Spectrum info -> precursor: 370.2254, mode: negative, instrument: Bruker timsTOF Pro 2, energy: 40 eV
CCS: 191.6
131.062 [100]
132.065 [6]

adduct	[M-H]-
neutral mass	371.2321
formula	C20H29N5O2
fragments	131.062 C8H7N2-
rdbe	9
smiles	Cc1ccn2c(C(=O)NC3CCC(CNC(=O)CCN(C)C)C3)cnc2c1
